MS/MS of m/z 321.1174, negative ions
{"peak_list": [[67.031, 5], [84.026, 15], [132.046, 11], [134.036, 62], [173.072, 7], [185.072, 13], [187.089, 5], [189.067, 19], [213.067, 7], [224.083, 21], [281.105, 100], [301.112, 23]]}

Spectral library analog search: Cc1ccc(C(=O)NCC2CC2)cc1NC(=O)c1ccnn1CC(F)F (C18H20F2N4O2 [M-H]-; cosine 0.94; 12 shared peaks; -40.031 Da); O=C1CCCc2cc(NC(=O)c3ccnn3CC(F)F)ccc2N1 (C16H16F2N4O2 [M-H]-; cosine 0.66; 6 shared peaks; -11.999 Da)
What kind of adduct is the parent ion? [M-H]-
Formulas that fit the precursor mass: C15H16F2N4O2 (+1.7 ppm), C12H20F2N4O2S (-8.8 ppm), C17H19FO5 (+9.4 ppm); 51 CHNOPSFCl formulas within 10 ppm
State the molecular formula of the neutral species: C15H16F2N4O2
Annotated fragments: 301.112 C15H14FN4O2-; 281.105 C15H13N4O2-; 134.036 C6H4N3O-
Substructures: amide, benzene ring, pyrazole
What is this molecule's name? 1-(2,2-difluoroethyl)-N-[2-methyl-5-(methylcarbamoyl)phenyl]-1H-pyrazole-5-carboxamide
Resolved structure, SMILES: CNC(=O)c1ccc(C)c(NC(=O)c2ccnn2CC(F)F)c1
Instrument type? Bruker timsTOF Pro 2
Which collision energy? 20/40/60 eV combined
CCS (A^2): 174.1
